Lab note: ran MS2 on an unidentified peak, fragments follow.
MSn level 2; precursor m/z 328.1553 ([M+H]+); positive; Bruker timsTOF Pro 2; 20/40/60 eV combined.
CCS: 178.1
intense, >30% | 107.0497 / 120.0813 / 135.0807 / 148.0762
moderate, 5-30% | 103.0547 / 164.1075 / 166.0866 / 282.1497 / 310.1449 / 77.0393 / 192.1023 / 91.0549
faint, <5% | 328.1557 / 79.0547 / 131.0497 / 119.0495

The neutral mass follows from [M+H]+ as 328.1553 - 1.0073 = 327.1480 Da.
Of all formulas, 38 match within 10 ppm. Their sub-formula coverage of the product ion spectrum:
C12H21N7O2S +0.9 ppm, 100%
C19H21NO4 +3.0 ppm, 100%
C14H22ClN5O2 +5.6 ppm, 100%
Parsimony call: C19H21NO4 (+3.0 ppm, RDBE 10) beats C12H21N7O2S, which covers the fragments equally but needs more heteroatom kinds.
Given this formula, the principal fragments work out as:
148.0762 C9H10NO+, loss of C10H12O3
135.0807 C9H11O+, loss of C10H11NO3
120.0813 C8H10N+, loss of C11H12O4
107.0497 C7H7O+, loss of C12H15NO3; hydroxybenzyl
103.0547 C8H7+, loss of C11H15NO4
Substructures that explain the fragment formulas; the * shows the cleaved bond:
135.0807 *Cc1ccc(OCC)cc1
120.0813 *NCC(*)c1ccccc1
103.0547 *CC(*)c1ccccc1
Verdict: 3-[2-(4-ethoxyphenyl)acetamido]-2-phenylpropanoic acid, formula C19H21NO4, SMILES CCOc1ccc(CC(=O)NCC(C(=O)O)c2ccccc2)cc1.
